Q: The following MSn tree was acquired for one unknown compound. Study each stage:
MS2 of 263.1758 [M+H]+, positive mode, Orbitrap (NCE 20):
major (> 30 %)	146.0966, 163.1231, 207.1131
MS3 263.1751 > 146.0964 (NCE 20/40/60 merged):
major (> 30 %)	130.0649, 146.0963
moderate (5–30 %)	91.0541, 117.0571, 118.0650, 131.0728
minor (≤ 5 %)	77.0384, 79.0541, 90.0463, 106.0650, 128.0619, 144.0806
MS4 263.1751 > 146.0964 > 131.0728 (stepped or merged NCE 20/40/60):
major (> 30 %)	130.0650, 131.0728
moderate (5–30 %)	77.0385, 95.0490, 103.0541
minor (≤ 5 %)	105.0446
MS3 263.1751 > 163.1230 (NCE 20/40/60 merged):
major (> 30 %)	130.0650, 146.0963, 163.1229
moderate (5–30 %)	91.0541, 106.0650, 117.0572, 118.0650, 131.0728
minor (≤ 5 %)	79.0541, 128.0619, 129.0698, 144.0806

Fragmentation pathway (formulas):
C15H23N2O2+ -(C5H11NO2)-> C10H12N+ -(CH3)-> C9H9N+
C15H23N2O2+ -(C5H8O2)-> C10H15N2+
Question: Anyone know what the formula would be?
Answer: C15H22N2O2
Question: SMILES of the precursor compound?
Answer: CC(C)(C)OC(=O)NCC1CNc2ccccc2C1
